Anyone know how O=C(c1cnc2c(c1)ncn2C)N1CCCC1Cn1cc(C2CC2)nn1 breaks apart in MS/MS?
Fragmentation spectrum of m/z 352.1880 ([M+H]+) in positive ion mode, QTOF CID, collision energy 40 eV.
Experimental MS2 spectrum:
strong (>30%): 160.051 243.125
medium (5-30%): 132.056
CCS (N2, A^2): 186.3
